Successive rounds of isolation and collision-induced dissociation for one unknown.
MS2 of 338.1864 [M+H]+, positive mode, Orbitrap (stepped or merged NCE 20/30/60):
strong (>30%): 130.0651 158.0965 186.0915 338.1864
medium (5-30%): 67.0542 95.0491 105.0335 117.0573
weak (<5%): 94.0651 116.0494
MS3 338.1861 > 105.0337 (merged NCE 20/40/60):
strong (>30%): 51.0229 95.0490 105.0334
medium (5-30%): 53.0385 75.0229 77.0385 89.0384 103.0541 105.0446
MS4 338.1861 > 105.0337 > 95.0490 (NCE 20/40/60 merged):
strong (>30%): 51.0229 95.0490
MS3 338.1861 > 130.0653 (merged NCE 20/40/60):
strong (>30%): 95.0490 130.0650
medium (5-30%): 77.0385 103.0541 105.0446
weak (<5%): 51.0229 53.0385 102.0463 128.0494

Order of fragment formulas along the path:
C20H24N3O2+ -(C13H19N3O)-> C7H5O+
C20H24N3O2+ -(C11H16N2O2)-> C9H8N+
{"formula": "C20H23N3O2", "smiles": "c1cccc(-c2cc(CCCN(C)C(=O)C3(C#N)CCCC3)on2)c1"}
